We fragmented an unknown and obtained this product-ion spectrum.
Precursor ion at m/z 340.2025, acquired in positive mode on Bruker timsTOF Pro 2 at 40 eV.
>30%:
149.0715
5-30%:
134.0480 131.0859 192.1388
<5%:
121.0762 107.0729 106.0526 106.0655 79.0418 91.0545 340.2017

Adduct [M+H]+ -> M = 340.2025 - 1.0073 = 339.1952 Da
29 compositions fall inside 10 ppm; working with C20H25N3O2 (+1.6 ppm; RDBE 10).
Fragment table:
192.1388 C12H18NO+, loss of C8H8N2O
149.0715 C8H9N2O+, loss of C12H17NO
134.0480 C7H6N2O+, loss of C13H20NO
131.0859 C10H11+, loss of C10H15N3O2
121.0762 C7H9N2+, loss of C13H17NO2
Which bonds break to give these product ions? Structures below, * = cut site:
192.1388 *N1CCOC(CCc2ccccc2)C1
149.0715 *C(=O)NC(C)c1ccncc1
134.0480 *C(=O)NC(*)c1ccncc1
131.0859 *CC(*)CCc1ccccc1
Final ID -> CC(NC(=O)N1CCOC(CCc2ccccc2)C1)c1ccncc1 | C20H25N3O2
